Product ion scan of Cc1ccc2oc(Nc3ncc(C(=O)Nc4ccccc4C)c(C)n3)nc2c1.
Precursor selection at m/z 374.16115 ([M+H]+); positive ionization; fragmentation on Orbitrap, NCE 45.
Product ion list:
strong (>30%): 267.08765 [C14H11N4O2+]
medium (5-30%): 374.16119 [C21H20N5O2+] 239.09308 [C13H11N4O+] 225.06607 174.06641 94.02872 90.05492
weak (<5%): 257.10318 226.09766 [C13H12N3O+] 212.08208 [C12H10N3O+] 201.10236 184.07584 149.07112 [C8H9N2O+]
